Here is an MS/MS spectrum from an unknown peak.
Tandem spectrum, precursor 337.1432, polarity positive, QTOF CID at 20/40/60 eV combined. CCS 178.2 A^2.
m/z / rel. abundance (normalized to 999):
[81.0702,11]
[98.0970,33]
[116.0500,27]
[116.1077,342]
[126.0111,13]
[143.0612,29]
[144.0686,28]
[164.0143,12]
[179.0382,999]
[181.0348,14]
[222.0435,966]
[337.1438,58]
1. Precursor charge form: [M+H]+
2. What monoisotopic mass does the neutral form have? 336.1353
3. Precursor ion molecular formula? C16H22ClN4O2+
4. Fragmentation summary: 222.0435 C10H9ClN3O+; 179.0382 C9H8ClN2+; 116.1077 C6H14NO+
5. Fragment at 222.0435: C10H9ClN3O+
6. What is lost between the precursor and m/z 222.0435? C6H13NO
7. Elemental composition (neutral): C16H21ClN4O2
8. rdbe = 8
9. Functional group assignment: alcohol; urea; benzene ring; piperidine; imidazole; aryl chloride
10. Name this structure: N-[(7-chloro-1-methyl-1H-1,3-benzodiazol-2-yl)methyl]-3-(hydroxymethyl)piperidine-1-carboxamide
11. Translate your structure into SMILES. Cn1c(CNC(=O)N2CCCC(CO)C2)nc2cccc(Cl)c21
